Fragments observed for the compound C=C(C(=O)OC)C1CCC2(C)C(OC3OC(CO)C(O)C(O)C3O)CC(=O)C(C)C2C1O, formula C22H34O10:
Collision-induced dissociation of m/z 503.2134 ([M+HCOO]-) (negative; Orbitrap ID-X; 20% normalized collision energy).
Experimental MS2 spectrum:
**moderate (5 to 30%)** 59.013 [C2H3O2-] 71.013 [C3H3O2-] 101.024 [C4H5O3-] 113.024 [C5H5O3-] 119.035 [C4H7O4-] 143.035 [C6H7O4-] 161.045 [C6H9O5-]
**major (over 30%)** 44.998 [CHO2-] 89.024 [C3H5O3-] 179.056 [C6H11O6-]
